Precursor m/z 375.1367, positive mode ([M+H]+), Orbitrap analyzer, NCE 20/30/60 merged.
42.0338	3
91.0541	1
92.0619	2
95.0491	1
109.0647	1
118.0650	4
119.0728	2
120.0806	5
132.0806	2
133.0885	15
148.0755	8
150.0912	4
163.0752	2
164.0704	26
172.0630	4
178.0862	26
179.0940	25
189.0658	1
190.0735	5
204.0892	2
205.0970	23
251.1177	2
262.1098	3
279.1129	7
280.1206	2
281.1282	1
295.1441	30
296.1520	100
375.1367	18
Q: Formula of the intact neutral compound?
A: C19H22N2O4S
Q: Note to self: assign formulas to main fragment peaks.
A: 296.1520 C18H20N2O2+; 295.1441 C18H19N2O2+; 205.0970 C11H13N2O2+; 179.0940 C10H13NO2+; 178.0862 C10H12NO2+; 164.0704 C9H10NO2+; 148.0755 C9H10NO+; 133.0885 C9H11N+
Q: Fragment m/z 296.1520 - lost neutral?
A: CH3O2S
Q: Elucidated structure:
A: COc1ccc(C2=NN(S(C)(=O)=O)C(c3cccc(C)c3)C2)cc1OC
